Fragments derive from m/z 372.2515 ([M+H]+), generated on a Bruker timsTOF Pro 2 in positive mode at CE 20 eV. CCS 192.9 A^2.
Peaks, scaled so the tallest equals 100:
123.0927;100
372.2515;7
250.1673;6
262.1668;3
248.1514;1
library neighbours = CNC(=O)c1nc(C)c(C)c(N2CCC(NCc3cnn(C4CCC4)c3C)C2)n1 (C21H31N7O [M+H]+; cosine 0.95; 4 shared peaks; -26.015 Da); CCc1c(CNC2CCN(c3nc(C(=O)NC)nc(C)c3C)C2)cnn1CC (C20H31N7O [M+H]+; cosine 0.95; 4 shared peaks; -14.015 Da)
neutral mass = 371.2434
candidate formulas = C19H29N7O (+2.3 ppm), C14H29F4N7 (+5.8 ppm), C16H35F2N3O2S (+6.5 ppm), C16H33N7OS (-6.8 ppm), C13H34ClN7O3 (+8.2 ppm); 26 CHNOPSFCl formulas within 10 ppm
formula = C19H29N7O
fragments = 262.1668 C13H20N5O+, 250.1673 C12H20N5O+, 123.0927 C7H11N2+
smiles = CNC(=O)c1nc(C)c(C)c(N2CCC(NCc3c(C)nn(C)c3C)C2)n1
